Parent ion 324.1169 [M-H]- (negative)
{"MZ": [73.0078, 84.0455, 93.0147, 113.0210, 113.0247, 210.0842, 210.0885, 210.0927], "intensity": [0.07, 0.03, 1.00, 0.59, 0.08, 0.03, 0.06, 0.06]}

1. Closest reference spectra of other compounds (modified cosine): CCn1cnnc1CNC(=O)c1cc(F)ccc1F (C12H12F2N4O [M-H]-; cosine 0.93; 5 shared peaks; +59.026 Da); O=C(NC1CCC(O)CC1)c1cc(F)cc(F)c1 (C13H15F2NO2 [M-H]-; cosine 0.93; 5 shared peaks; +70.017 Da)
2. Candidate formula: C15H17F2N3O3
3. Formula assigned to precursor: C15H16F2N3O3-
4. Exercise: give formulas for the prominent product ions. 210.0885 C9H12N3O3-; 113.0210 C6H3F2-; 93.0147 C6H2F-; 84.0455 C4H6NO-; 73.0078 C6H-
5. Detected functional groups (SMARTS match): amide; lactam; benzene ring; piperazine; aryl fluoride
6. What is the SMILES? O=C1CN(C(=O)CCCNC(=O)c2ccc(F)cc2F)CCN1
7. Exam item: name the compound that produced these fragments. 2,4-difluoro-N-[4-oxo-4-(3-oxopiperazin-1-yl)butyl]benzamide
8. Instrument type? Bruker timsTOF Pro 2
9. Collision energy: 40 eV
10. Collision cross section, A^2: 172.3
